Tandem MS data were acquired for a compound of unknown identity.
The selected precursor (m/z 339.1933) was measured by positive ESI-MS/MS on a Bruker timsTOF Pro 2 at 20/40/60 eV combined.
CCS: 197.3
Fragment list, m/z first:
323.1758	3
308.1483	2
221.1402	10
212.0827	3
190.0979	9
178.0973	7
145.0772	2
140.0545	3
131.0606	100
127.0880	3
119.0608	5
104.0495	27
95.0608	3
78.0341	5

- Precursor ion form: [M+H]+
- Which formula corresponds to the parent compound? C18H22N6O
- Any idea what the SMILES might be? CN1C(=O)CCC(NCc2cnn3ccccc23)C1c1ccnn1C
